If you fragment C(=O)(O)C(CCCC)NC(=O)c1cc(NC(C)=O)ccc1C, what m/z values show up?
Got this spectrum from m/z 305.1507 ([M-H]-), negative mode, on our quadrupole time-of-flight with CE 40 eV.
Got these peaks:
<data>
<peak mz="219.151" RelativeIntensity="450" label="C13H19N2O-"/>
<peak mz="176.070" RelativeIntensity="44"/>
<peak mz="148.077" RelativeIntensity="999" label="C9H10NO-"/>
<peak mz="132.046" RelativeIntensity="60" label="C8H6NO-"/>
<peak mz="106.067" RelativeIntensity="681" label="C7H8N-"/>
</data>
